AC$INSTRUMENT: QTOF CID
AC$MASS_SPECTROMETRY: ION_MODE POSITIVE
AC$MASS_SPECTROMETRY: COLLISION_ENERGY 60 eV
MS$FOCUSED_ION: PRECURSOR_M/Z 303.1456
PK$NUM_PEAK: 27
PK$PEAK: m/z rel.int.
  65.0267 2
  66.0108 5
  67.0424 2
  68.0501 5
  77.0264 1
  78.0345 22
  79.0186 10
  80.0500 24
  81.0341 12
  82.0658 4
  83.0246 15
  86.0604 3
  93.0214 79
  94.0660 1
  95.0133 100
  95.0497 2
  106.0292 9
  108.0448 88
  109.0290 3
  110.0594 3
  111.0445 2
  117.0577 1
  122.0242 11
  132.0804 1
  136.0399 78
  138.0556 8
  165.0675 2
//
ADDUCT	[M+H]+
NEUTRAL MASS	302.1379
PRECURSOR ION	C15H19N4O3+
FRAGMENTS	136.0399 C7H6NO2+; 108.0448 C6H6NO+; 83.0246 C3H3N2O+; 80.0500 C5H6N+; 78.0345 C5H4N+
FORMULA	C15H18N4O3
RDBE	9
GROUPS	amide, methoxy, pyridine, piperidine
SMILES	COc1ccc(C(=O)N2CCC(c3nc(C)no3)CC2)cn1
